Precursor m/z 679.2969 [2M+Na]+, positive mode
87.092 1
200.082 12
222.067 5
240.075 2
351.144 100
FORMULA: C17H20N4O3
NAME: 3-methyl-1-[3-(4-phenyl-4H-1,2,4-triazol-3-yl)propanoyl]pyrrolidine-3-carboxylic acid
SMILES: CC1(C(=O)O)CCN(C(=O)CCc2nncn2-c2ccccc2)C1
INSTRUMENT: Bruker timsTOF Pro 2
COLLISION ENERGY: 60 eV
CCS: 250.6
